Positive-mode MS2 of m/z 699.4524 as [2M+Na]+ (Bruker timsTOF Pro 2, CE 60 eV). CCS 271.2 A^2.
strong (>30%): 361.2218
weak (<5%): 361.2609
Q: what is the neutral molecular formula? C17H30N4O3. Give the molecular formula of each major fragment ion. 361.2218 C17H30N4NaO3+. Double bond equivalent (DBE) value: 5.
